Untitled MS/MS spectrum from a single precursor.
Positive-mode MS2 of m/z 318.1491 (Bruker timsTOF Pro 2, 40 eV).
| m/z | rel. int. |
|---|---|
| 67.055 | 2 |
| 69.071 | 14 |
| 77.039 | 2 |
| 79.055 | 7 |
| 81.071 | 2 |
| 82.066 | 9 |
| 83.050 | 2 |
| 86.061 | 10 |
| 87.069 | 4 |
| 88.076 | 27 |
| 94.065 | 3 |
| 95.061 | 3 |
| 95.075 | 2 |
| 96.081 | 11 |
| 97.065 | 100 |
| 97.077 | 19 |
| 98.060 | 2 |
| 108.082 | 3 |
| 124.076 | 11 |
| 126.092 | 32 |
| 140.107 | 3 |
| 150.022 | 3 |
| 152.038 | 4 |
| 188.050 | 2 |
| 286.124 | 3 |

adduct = [M+H]+
formula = C13H23N3O4S
smiles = COCCN(CCC#N)S(=O)(=O)N1CCC2(CCOC2)C1
